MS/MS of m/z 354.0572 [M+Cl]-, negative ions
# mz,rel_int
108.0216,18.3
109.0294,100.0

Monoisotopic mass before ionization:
319.0878
Give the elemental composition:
C16H17NO4S
Moieties:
carboxylic acid, tertiary amine, benzene ring, thiophene
Output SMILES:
CN(CC1COc2ccccc2O1)C(C(=O)O)c1ccsc1
Which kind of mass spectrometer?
Orbitrap ID-X, MSn scans merged into one pseudo-MS2
Collision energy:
NCE 20/30/40/60 merged
